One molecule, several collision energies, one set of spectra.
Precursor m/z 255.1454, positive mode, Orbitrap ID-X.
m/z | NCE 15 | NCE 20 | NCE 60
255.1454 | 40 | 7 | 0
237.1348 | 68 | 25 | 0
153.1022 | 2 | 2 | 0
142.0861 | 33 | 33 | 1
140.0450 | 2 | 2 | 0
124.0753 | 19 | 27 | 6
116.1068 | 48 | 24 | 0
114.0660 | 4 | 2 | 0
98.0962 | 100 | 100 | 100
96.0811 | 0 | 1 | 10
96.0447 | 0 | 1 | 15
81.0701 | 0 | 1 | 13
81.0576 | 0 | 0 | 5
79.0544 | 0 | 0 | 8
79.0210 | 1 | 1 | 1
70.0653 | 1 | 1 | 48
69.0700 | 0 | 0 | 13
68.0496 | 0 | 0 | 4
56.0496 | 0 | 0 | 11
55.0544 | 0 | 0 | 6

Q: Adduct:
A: [M+H]+
Q: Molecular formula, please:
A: C11H18N4O3
Q: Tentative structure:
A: Cc1nc(CNC(=O)N2CCCC(C)(O)C2)no1
